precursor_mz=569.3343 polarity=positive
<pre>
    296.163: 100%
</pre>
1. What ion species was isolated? [2M+Na]+
2. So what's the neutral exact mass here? 273.1729
3. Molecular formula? C17H23NO2
4. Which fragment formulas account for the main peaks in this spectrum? 296.163 C17H23NNaO2+
5. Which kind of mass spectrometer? Bruker timsTOF Pro 2
6. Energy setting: stepped 20/40/60 eV
7. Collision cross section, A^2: 261.9
